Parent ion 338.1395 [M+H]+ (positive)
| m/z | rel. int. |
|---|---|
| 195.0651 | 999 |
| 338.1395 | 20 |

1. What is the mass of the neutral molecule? 337.1314
2. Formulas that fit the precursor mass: C13H19N7O2S (+0.4 ppm), C14H25Cl2N3O2 (-0.5 ppm), C20H19NO4 (+2.4 ppm), C14H21F2NO6 (-4.4 ppm); 28 CHNOPSFCl formulas within 5 ppm
3. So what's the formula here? C20H19NO4
4. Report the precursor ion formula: C20H20NO4+
5. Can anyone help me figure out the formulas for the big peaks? 195.0651 C10H11O4+
6. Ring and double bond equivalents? 12
7. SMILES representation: COc1cc(OC)c(C(=O)Nc2cccc3ccccc23)cc1OC
8. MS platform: Orbitrap ID-X
9. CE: 30% (normalized)
